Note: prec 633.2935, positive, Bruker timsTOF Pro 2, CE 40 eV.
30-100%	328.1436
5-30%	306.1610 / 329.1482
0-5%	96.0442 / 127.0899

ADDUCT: [2M+Na]+
NEUTRAL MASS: 305.1528
FORMULA: C19H19N3O
SMILES: CC(C)c1ccc(C(=O)Nc2c[nH]nc2-c2ccccc2)cc1
NAME: N-(3-phenyl-1H-pyrazol-4-yl)-4-(propan-2-yl)benzamide
